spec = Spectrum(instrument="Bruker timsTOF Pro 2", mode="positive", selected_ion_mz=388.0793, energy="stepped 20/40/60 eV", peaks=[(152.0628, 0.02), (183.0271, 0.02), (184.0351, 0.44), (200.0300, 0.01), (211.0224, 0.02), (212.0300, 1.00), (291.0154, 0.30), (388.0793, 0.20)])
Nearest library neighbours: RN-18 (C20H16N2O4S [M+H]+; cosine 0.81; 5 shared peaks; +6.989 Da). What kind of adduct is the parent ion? [M+H]+. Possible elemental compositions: C18H17N3O3S2 (+2.3 ppm), C12H17Cl2F6N3 (+4.3 ppm), C13H21Cl2FN3O3P (+10.0 ppm); 168 CHNOPSFCl formulas within 10 ppm. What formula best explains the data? C18H17N3O3S2. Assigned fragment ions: 291.0154 C14H11O3S2+; 184.0351 C12H8S+. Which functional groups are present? amide; sulfone; benzene ring; pyrazole. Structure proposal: Cn1cc(NC(=O)c2ccccc2Sc2ccc(S(C)(=O)=O)cc2)cn1.
